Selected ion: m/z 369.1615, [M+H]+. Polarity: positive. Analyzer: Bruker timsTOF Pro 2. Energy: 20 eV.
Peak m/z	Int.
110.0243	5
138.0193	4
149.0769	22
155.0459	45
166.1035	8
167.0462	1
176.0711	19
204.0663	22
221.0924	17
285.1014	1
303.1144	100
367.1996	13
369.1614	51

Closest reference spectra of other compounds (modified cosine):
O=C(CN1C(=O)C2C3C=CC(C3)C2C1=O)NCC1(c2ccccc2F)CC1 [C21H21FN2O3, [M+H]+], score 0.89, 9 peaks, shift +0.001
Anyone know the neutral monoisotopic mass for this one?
368.1536
Formulas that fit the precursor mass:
C13H23ClF2N6O2 (+0.9 ppm), C21H21FN2O3 (+1.6 ppm), C10H24ClF3N6O3 (-2.2 ppm), C14H18F2N8O2 (+5.8 ppm), C18H22F6O (-8.9 ppm); 82 CHNOPSFCl formulas within 10 ppm
Which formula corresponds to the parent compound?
C21H21FN2O3
Can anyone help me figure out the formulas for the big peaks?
303.1144 C16H16FN2O3+; 221.0924 C11H13N2O3+; 204.0663 C11H10NO3+; 176.0711 C10H10NO2+; 166.1035 C10H13FN+; 155.0459 C6H7N2O3+; 149.0769 C10H10F+; 138.0193 C6H4NO3+
Annotated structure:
O=C(CN1C(=O)C2C3C=CC(C3)C2C1=O)NCC1(c2cccc(F)c2)CC1
Name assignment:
2-{3,5-dioxo-4-azatricyclo[5.2.1.0,2,6]dec-8-en-4-yl}-N-{[1-(3-fluorophenyl)cyclopropyl]methyl}acetamide
